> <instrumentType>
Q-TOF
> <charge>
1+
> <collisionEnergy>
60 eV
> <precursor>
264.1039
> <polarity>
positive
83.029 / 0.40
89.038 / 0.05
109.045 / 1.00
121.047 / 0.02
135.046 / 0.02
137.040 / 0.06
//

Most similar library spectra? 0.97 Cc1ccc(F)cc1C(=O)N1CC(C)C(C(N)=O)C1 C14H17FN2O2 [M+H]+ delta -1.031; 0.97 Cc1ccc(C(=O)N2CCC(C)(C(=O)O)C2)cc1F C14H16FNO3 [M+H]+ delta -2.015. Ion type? [M+H-CH3OH]+. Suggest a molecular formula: C15H18FNO4. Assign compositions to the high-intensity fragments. 137.040 C8H6FO+, 109.045 C7H6F+, 89.038 C7H5+. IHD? 7. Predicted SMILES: COCC1(C(=O)O)CCCN1C(=O)c1cccc(F)c1C. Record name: 1-(3-fluoro-2-methylbenzoyl)-2-(methoxymethyl)pyrrolidine-2-carboxylic acid.
